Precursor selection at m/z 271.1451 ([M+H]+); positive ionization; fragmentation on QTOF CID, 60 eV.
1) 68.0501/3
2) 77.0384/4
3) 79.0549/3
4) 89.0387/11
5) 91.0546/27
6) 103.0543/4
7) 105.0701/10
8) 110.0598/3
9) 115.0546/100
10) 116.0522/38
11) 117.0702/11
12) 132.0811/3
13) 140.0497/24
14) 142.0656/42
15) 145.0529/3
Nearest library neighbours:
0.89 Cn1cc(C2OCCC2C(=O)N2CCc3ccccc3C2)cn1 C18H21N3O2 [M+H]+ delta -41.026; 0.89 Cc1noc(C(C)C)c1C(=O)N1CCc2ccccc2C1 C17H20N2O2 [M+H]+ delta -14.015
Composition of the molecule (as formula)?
C16H18N2O2
Annotated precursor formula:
C16H19N2O2+
Q: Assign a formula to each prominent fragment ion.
142.0656 C10H8N+; 140.0497 C10H6N+; 117.0702 C9H9+; 115.0546 C9H7+; 105.0701 C8H9+; 91.0546 C7H7+; 89.0387 C7H5+; 77.0384 C6H5+
Which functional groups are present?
amide; benzene ring
SMILES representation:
Cc1noc(C)c1CC(=O)N1CCc2ccccc2C1
What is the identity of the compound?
2-(3,5-dimethyl-1,2-oxazol-4-yl)-1-(1,2,3,4-tetrahydroisoquinolin-2-yl)ethan-1-one
